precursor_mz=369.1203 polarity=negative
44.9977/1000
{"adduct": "[M+HCOO]-", "neutral_mass": "324.1222", "formula": "C17H16N4O3", "precursor_ion": "C18H17N4O5-", "groups": "amide, benzene ring, furan", "smiles": "O=C(c1ccoc1)N1CC(n2cc(COc3ccccc3)nn2)C1", "instrument": "Orbitrap ID-X", "collision_energy": "NCE 20"}
